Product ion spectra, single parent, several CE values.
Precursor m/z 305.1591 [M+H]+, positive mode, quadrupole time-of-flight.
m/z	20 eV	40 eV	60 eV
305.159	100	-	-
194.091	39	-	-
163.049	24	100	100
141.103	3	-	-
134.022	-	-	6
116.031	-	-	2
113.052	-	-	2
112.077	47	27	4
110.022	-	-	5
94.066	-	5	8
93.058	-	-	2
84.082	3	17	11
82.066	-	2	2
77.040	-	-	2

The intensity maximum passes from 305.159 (C13H20F3N4O+) at low energy to 163.049 (C6H6F3N2+) at high energy.
{"fragments": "194.091 C7H11F3N3+, 163.049 C6H6F3N2+, 112.077 C6H10NO+, 84.082 C5H10N+", "formula": "C13H19F3N4O", "smiles": "CN(Cc1cn(C)nc1C(F)(F)F)C(=O)C1CCNCC1"}
